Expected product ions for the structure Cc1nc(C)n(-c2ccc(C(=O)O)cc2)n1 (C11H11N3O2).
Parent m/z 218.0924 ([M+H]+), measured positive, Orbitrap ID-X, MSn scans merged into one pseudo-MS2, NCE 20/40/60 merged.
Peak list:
MAJOR, over 30% | 218.0922
MODERATE, 5 to 30% | 42.0337, 65.0384, 92.0492
MINOR, up to 5% | 79.0540, 95.0490, 98.0710, 103.0540, 105.0696, 108.0442, 131.0602, 150.0548
